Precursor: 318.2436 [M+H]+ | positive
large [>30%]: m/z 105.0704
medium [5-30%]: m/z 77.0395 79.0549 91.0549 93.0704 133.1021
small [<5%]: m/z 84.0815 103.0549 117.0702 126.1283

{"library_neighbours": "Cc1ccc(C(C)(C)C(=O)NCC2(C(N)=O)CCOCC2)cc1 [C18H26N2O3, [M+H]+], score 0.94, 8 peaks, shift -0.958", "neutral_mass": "317.2355", "formula": "C20H31NO2", "diagnostic_ions": "84.0815 = tetrahydropyridinium (piperidine type), 77.0395 = phenyl", "smiles": "c1cc(C(C)(C)CC(=O)N2CCC(O)(CCC)CC2)ccc1C", "instrument": "Bruker timsTOF Pro 2", "collision_energy": "60 eV", "ccs": "181.6"}
